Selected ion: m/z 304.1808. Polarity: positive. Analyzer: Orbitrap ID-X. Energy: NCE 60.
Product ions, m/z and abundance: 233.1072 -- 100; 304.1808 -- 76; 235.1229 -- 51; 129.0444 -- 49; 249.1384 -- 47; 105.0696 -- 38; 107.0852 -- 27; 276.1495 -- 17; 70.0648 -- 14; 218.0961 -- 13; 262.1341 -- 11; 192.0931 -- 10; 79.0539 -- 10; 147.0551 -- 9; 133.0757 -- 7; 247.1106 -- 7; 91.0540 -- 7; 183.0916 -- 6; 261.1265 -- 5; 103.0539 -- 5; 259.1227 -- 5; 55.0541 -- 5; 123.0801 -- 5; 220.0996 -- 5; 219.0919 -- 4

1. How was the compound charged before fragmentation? [M+H]+
2. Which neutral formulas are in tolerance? C20H21N3 (-0.1 ppm), C12H22F5N3 (+0.4 ppm), C17H22FN3O (-3.8 ppm); 7 CHNOPSFCl formulas within 5 ppm
3. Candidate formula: C20H21N3
4. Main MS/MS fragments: 235.1229 C16H15N2+; 233.1072 C16H13N2+; 129.0444 C8H5N2+; 107.0852 C8H11+; 105.0696 C8H9+
5. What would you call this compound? 1-(3,4-dimethylphenyl)-4-(1-pyrrolidinyl)phthalazine
6. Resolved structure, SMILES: c1cc(-c2nnc(N3CCCC3)c3ccccc23)cc(C)c1C
